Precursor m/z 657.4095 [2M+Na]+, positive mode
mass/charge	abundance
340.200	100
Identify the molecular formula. C18H27N3O2
Assign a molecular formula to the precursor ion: C36H54N6NaO4+
Peak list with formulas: 340.200 C18H27N3NaO2+
Calculate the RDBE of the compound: 7
Instrument: Bruker timsTOF Pro 2
Energy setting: 20 eV
CCS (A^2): 255.4
